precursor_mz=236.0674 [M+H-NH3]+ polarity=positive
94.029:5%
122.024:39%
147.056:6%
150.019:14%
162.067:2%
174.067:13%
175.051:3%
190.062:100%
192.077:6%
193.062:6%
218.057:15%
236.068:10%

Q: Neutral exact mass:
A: 252.0859
Q: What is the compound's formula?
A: C10H12N4O4
Q: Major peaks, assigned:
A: 218.057 C10H8N3O3+, 190.062 C9H8N3O2+, 174.067 C9H8N3O+, 150.019 C7H4NO3+, 122.024 C6H4NO2+
Q: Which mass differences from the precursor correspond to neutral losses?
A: H2O (water) to 218.057, CH2O2 (formic acid (or H2O + CO)) to 190.062
Q: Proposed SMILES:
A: NC(=O)NCCNC(=O)c1cccc(C(=O)O)n1
Q: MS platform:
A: Bruker timsTOF Pro 2
Q: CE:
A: 20 eV
